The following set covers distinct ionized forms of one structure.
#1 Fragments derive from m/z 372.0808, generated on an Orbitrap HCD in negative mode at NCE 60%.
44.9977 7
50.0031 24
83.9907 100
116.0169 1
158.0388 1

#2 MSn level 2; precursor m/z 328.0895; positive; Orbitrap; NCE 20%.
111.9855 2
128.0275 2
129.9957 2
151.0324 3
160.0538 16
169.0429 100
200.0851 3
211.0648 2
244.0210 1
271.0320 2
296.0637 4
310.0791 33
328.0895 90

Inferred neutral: 327.0826 from 372.0808 as [M+HCOO]-; 327.0822 from 328.0895 as [M+H]+
Q: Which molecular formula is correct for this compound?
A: C12H17N5O2S2
Q: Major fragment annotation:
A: from the [M+HCOO]- precursor, 83.9907 C3H2NS-
Q: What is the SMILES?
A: COCCc1nsc(NC(C)CNC(=O)c2ccsn2)n1
